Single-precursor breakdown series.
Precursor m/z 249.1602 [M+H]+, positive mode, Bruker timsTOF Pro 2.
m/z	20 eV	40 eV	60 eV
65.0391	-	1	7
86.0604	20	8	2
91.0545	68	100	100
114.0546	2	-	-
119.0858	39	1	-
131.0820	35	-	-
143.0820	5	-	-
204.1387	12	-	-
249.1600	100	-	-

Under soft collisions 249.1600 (C14H21N2O2+) leads; under hard collisions 91.0545 (C7H7+) leads.
Fragments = 204.1387 C13H18NO+; 131.0820 C5H11N2O2+; 119.0858 C9H11+; 91.0545 C7H7+; 86.0604 C4H8NO+
Formula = C14H20N2O2
Smiles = CC(CN1CCOC(C(N)=O)C1)c1ccccc1
